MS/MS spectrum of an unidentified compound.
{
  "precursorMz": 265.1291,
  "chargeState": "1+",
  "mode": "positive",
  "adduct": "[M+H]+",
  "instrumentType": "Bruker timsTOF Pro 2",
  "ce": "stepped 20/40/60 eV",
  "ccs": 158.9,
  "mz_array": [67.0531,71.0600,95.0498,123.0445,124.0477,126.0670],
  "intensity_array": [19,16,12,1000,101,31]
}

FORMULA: C12H16N4O3
SMILES: Cc1coc(C)c1C(=O)NCc1nc(N(C)C)no1
NAME: N-{[3-(dimethylamino)-1,2,4-oxadiazol-5-yl]methyl}-2,4-dimethylfuran-3-carboxamide
